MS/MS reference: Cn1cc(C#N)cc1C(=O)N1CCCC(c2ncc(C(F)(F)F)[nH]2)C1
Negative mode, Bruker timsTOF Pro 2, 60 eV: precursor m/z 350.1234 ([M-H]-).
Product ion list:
DOMINANT (30-100%):
148.026, 88.000
INTERMEDIATE (5-30%):
244.071 [C10H9F3N3O-], 218.090 [C9H11F3N3-], 201.065 [C9H8F3N2-], 190.042, 187.049 [C8H6F3N2-], 174.042, 161.033 [C6H4F3N2-], 149.052 [C8H6FN2-], 105.046 [C6H5N2-], 103.030 [C6H3N2-], 91.030 [C5H3N2-]
MINOR (0-5%):
189.064 [C8H8F3N2-], 141.046, 129.047
CCS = 173.8
